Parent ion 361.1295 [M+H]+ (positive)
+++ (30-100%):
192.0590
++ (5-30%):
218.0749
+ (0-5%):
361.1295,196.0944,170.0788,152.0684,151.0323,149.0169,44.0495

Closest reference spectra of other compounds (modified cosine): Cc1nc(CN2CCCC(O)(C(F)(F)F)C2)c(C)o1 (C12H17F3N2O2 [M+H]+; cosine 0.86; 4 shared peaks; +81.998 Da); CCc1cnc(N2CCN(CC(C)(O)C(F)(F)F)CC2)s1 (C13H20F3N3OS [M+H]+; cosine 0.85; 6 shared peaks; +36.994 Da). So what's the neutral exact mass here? 360.1232. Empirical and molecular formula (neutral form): C15H19F3N4OS. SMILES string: Cc1cc2c(N3CCN(CC(C)(O)C(F)(F)F)CC3)ncnc2s1. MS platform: Orbitrap ID-X. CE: NCE 45%.
